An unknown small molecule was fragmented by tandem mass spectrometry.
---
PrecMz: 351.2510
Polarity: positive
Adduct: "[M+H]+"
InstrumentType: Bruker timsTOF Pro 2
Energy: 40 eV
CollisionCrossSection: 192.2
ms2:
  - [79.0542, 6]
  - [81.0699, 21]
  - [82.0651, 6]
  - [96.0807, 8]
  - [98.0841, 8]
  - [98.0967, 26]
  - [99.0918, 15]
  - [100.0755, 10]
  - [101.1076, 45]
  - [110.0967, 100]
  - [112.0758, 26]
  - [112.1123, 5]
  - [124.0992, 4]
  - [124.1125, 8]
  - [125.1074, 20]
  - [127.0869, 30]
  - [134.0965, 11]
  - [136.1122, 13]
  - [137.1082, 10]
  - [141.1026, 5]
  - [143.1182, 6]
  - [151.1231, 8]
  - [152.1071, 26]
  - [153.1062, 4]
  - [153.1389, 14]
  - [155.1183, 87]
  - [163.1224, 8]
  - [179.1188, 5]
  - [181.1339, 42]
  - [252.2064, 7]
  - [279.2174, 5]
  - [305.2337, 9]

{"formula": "C17H30N6O2", "groups": "amide, alcohol, secondary amine, tertiary amine, piperazine", "smiles": "CN1CCN(C(=O)CCNC2CCCCC2n2cc(CO)nn2)CC1"}
